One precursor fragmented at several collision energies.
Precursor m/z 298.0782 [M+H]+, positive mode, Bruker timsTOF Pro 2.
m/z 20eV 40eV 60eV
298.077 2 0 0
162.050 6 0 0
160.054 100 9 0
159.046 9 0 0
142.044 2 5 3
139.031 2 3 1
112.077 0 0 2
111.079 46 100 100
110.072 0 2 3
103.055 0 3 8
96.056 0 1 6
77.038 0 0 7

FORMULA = C13H16ClN3OS
SMILES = Cc1nnc(CS(=O)C(C)c2ccccc2Cl)n1C
